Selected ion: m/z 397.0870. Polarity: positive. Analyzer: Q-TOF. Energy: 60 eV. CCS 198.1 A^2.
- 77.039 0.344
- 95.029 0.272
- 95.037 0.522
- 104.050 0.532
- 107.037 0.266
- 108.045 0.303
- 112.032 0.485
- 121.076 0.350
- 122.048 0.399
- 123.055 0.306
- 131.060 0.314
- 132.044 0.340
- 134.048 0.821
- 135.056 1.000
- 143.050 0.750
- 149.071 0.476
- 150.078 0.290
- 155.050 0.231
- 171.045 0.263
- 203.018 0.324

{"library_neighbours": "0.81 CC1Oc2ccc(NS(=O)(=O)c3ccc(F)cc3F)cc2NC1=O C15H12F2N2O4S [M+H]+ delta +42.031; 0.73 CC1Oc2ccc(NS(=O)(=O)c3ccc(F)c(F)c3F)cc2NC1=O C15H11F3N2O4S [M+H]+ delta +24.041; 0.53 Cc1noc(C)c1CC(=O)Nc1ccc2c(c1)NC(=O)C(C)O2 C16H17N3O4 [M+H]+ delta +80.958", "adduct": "[M+H]+", "formula": "C17H17FN2O6S", "fragments": "149.071 C8H9N2O+; 143.050 C7H8FO2+; 135.056 C7H7N2O+; 132.044 C8H6NO+; 122.048 C6H6N2O+; 121.076 C7H9N2+; 112.032 C6H5FO+; 77.039 C6H5+", "smiles": "c1c(NS(=O)(=O)c2cc(OC)c(OC)cc2F)ccc2c1NC(=O)C(C)O2"}
